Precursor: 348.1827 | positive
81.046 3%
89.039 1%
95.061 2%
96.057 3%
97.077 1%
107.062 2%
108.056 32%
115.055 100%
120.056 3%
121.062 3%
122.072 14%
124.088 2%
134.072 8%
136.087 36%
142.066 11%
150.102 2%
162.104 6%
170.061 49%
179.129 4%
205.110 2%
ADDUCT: [M+H]+
CANDIDATE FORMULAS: C20H21N5O (+2.3 ppm), C10H27F2N7S2 (+4.8 ppm), C10H27FN5O5P (+5.9 ppm), C11H24F3N5O4 (-7.5 ppm), C12H28F2N3O4P (-9.0 ppm); 39 CHNOPSFCl formulas within 10 ppm
FORMULA: C20H21N5O
SMILES: O=C(c1ccc(-c2ccccc2)[nH]1)N1CCCN(c2cccnn2)CC1
INSTRUMENT: Bruker timsTOF Pro 2
COLLISION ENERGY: 60 eV
CCS: 181.5
